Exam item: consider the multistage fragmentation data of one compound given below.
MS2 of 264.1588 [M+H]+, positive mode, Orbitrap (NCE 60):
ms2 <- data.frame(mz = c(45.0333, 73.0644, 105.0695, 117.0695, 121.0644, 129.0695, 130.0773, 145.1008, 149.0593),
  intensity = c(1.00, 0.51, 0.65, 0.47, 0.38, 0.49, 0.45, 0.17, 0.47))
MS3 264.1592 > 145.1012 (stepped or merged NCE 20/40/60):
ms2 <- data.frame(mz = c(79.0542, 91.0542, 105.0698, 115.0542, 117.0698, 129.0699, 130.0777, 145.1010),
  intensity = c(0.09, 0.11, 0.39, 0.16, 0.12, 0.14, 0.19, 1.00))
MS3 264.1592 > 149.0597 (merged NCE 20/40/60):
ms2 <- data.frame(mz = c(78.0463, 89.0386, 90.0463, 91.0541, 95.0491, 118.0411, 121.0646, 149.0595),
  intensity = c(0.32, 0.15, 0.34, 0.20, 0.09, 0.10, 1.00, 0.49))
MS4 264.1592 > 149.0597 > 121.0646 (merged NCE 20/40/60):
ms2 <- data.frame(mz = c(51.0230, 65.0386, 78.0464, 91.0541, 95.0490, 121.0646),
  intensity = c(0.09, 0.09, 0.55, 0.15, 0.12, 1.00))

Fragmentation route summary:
C15H22NO3+ -(C4H9NO3)-> C11H13+
C15H22NO3+ -(C6H13NO)-> C9H9O2+ -(CO)-> C8H9O+
Question: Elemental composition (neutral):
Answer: C15H21NO3
Question: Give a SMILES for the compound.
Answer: CCOC1CCNC(c2ccc(C(=O)OC)cc2)C1
